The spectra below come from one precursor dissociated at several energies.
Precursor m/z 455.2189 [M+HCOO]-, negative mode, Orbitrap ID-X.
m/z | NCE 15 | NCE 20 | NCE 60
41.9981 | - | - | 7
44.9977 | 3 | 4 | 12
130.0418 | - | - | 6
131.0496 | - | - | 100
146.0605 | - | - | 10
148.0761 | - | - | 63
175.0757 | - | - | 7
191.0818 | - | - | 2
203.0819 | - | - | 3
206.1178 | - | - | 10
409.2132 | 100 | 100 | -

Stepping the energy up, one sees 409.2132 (C24H29N2O4-) lose its lead to 131.0496 (C9H7O-).
Major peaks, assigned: 409.2132 C24H29N2O4-; 148.0761 C9H10NO-; 146.0605 C9H8NO-; 131.0496 C9H7O-. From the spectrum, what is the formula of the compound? C24H30N2O4. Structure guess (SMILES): CCOc1ccc(C2(CNC(=O)NC3CCc4c(O)cccc43)CCOCC2)cc1.
